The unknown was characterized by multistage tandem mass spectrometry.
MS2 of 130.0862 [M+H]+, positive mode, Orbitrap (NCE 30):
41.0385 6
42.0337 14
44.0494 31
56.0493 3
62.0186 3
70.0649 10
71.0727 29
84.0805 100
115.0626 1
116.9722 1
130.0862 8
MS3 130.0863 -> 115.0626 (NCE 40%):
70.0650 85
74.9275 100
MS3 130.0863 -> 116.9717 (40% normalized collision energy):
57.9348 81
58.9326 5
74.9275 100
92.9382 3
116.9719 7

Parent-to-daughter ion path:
C6H12NO2+ -(CH3)-> C5H9NO2+
Q: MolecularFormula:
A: C6H11NO2
Q: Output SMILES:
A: CN(CC(=O)O)C1CC1
